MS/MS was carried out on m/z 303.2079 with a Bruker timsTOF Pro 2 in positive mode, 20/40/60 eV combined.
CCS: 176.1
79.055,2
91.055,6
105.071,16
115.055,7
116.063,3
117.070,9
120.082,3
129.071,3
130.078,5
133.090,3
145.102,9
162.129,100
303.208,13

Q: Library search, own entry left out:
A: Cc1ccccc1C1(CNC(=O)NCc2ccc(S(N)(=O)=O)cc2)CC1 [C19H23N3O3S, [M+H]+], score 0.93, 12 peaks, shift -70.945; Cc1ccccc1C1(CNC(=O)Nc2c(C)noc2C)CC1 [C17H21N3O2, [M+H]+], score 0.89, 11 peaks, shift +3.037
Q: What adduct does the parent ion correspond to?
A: [M+H]+
Q: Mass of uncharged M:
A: 302.1994
Q: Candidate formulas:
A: C15H27FN2O3 (+0.2 ppm), C16H31O3P (-1.5 ppm), C18H26N2O2 (+4.0 ppm), C15H30N2O2S (-7.2 ppm); 13 CHNOPSFCl formulas within 10 ppm
Q: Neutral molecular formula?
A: C18H26N2O2
Q: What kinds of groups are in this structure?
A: alcohol, urea, benzene ring
Q: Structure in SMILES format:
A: Cc1ccccc1C1(CNC(=O)NC2CCC(O)CC2)CC1
